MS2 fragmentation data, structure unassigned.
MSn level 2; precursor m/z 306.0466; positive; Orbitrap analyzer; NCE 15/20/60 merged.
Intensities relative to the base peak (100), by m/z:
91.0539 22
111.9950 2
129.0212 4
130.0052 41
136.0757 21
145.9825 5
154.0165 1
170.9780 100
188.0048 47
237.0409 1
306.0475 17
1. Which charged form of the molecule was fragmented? [M+H]+
2. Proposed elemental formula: C14H12ClN3OS
3. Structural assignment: O=C(Cc1ccccc1)NC(=S)Nc1ccc(Cl)cn1
